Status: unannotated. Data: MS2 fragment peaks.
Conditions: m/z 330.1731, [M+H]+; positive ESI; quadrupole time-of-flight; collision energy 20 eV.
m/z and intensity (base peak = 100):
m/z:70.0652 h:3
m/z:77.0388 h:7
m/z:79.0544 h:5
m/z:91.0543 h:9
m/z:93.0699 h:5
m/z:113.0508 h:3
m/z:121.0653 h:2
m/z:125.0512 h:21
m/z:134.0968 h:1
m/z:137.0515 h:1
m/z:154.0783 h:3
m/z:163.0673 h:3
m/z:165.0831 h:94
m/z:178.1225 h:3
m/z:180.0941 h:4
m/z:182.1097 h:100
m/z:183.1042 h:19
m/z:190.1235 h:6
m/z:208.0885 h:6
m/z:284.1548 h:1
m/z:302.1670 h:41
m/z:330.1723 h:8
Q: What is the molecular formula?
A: C17H20FN5O
Q: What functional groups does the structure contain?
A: amide, pyridine, pyrrolidine, aryl fluoride, alkyne
Q: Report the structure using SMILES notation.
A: N(C(=O)CCC1(CCC#C)N=N1)C1CCN(c2ncccc2F)C1
Q: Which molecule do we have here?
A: 3-[3-(but-3-yn-1-yl)-3H-diazirin-3-yl]-N-[1-(3-fluoropyridin-2-yl)pyrrolidin-3-yl]propanamide
